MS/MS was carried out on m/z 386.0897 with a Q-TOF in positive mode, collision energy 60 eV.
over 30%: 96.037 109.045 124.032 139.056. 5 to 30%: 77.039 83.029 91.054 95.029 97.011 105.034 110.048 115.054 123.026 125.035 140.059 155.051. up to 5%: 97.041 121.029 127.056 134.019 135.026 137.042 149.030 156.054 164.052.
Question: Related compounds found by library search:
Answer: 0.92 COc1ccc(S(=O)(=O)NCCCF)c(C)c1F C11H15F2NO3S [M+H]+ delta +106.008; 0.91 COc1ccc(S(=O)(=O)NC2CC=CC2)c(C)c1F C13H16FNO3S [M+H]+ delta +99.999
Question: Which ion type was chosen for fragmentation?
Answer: [M+H]+
Question: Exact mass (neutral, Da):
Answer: 385.0818
Question: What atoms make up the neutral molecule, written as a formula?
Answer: C17H20FNO4S2
Question: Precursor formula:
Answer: C17H21FNO4S2+
Question: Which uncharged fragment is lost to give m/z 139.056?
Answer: C9H13NO3S2
Question: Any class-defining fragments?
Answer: 109.045 = fluorobenzyl, 77.039 = phenyl
Question: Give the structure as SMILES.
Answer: COc1ccc(S(=O)(=O)N2CC(CO)C(c3ccsc3)C2)c(C)c1F
